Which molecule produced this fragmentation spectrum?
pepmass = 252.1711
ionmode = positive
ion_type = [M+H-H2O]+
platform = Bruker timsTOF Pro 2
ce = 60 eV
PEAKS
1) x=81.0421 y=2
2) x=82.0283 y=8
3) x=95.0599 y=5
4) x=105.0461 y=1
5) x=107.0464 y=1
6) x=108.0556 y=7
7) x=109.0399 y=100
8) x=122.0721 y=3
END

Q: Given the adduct [M+H-H2O]+, what is the neutral mass? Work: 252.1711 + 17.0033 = 269.1744 Da.
Tolerance 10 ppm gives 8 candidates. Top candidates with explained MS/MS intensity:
C13H23N3O3 +1.7 ppm, 99%
C10H24FN3O4 -2.6 ppm, 5%
C8H24ClN7O +4.8 ppm, 80%
C7H24N7O2P +5.5 ppm, 2%
C13H23N3O3 is favoured by the fragmentation data (+1.7 ppm; RDBE 4).
Given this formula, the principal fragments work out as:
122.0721 C6H8N3+, loss of C7H14O2
109.0399 C5H5N2O+, loss of C8H17NO
108.0556 C5H6N3+, loss of C8H16O2
82.0283 C4H4NO+, loss of C9H18N2O
Explained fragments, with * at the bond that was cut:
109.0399 *C(=O)c1cnn(*)c1C
Output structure COCCC(CO)NC(=O)c1cnn(C(C)C)c1C, formula C13H23N3O3.
